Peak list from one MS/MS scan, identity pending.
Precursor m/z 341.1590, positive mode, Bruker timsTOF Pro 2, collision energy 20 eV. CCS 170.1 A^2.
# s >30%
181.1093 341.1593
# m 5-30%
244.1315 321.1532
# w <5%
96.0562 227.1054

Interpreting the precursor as [M+H]+ gives M = 341.1590 - 1.0073, i.e. 340.1517 Da.
Candidates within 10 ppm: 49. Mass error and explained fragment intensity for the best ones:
C11H17FN10O2 -0.8 ppm, 100%
C16H19F3N4O +1.8 ppm, 100%
C9H16F4N10 +6.4 ppm, 100%
On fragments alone C16H19F3N4O and C9H16F4N10 are a draw. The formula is C16H19F3N4O (+1.8 ppm, RDBE 8).
Consistent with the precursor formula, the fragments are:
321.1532 C16H19F2N4O+, loss of hydrogen fluoride (FH)
244.1315 C13H17F3N+, loss of C3H3N3O
181.1093 C8H13N4O+, loss of C8H7F3
96.0562 C4H6N3+, loss of C12H14F3NO
Bond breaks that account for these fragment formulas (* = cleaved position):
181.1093 *C(C)(C)NC(=O)C(C)n1cncn1
96.0562 *C(C)n1cncn1
We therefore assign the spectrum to CC(C(=O)NC(C)(C)Cc1ccc(C(F)(F)F)cc1)n1cncn1, a compound of formula C16H19F3N4O.
